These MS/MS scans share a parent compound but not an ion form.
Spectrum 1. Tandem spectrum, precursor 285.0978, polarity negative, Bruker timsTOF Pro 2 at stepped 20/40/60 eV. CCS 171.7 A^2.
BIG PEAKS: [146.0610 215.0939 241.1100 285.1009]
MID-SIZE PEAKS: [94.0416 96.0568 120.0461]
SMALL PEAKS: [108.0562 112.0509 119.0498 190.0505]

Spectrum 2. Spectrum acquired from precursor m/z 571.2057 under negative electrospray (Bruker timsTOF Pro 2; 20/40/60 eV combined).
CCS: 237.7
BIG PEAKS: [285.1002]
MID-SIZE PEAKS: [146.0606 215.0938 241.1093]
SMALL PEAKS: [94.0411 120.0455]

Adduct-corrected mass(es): 286.1051 from 285.0978 as [M-H]-, 286.1065 from 571.2057 as [2M-H]-.
formula	C14H14N4O3
fragments	from the [2M-H]- precursor, 285.1002 C14H13N4O3-; 241.1093 C13H13N4O-; 215.0938 C11H11N4O-; 146.0606 C9H8NO-
smiles	Cc1nnc2n1CCN(C(=O)c1cccc(C(=O)O)c1)C2
